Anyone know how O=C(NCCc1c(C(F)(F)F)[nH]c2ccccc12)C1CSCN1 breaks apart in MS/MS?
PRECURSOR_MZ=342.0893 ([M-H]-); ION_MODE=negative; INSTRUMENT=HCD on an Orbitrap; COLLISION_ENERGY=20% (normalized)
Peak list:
(342.0895 100);
(187.0673 11);
(236.0828 9);
(227.0804 3);
(282.0713 3);
(167.0612 2)
